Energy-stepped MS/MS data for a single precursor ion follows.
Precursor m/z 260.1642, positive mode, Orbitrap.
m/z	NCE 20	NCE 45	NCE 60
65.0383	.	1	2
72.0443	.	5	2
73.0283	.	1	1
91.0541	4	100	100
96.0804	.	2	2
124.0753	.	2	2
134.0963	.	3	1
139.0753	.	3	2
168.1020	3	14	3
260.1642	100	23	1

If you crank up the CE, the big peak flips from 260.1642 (C16H22NO2+) to 91.0541 (C7H7+).
{"adduct": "[M+H]+", "fragments": "168.1020 C9H14NO2+; 91.0541 C7H7+", "formula": "C16H21NO2", "smiles": "c1ccc(CN2CC3CCC(C2)C32OCCO2)cc1"}
